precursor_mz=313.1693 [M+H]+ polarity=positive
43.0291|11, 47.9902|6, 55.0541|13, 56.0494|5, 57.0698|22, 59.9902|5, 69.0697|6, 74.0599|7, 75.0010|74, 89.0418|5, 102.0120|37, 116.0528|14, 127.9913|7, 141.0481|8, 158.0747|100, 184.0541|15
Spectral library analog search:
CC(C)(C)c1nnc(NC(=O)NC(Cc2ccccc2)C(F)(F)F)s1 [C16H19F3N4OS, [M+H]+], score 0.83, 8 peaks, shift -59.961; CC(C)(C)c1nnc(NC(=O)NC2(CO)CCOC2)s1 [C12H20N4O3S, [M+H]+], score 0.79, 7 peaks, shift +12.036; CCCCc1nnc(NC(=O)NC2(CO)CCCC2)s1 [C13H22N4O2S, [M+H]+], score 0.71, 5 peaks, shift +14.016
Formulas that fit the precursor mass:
C14H24N4O2S (+0.1 ppm), C12H18F2N8 (-0.7 ppm), C12H26FN2O4P (+1.9 ppm), C9H25ClN8S (+2.8 ppm), C11H22F2N4O4 (+3.6 ppm); 13 CHNOPSFCl formulas within 5 ppm
Anyone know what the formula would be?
C14H24N4O2S
Top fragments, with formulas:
158.0747 C6H12N3S+, 102.0120 C2H4N3S+, 57.0698 C4H9+
Anyone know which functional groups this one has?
urea
Please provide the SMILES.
CC1(C)CC(NC(=O)Nc2nnc(C(C)(C)C)s2)CCO1
Instrument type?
Orbitrap ID-X
Collision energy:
NCE 60%
